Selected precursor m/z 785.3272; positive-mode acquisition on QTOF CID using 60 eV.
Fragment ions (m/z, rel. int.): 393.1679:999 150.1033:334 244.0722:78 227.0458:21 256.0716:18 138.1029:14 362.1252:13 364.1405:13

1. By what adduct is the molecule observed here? [2M+H]+
2. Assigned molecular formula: C20H20N6O3
3. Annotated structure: Cc1noc2nc(-c3ccco3)cc(C(=O)NCc3nnc4n3CCCCC4)c12
